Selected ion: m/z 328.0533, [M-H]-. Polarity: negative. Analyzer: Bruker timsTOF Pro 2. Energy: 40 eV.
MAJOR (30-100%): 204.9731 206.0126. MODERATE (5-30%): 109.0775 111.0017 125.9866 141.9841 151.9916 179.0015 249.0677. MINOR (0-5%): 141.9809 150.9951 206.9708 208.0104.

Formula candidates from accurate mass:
C14H11F4N3S (-1.2 ppm), C9H17FN3O5PS (-1.5 ppm), C13H16ClN3O3S (+1.5 ppm); 82 CHNOPSFCl formulas within 10 ppm
Which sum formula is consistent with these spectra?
C13H16ClN3O3S
Assigned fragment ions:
204.9731 C7H6ClO3S-, 109.0775 C6H9N2-
Compound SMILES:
COc1ccc(S(=O)(=O)Nc2ccn(C(C)C)n2)cc1Cl
